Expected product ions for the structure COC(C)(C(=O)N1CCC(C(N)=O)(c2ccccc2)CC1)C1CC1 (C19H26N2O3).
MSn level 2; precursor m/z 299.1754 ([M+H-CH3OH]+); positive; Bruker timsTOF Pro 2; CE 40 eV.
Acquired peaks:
-----
73.040 38
95.049 49
117.070 67
128.062 39
131.086 57
143.086 100
145.101 53
158.097 59
160.112 33
186.092 30
188.107 87
203.118 78
-----
Ion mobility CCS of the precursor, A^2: 168.2
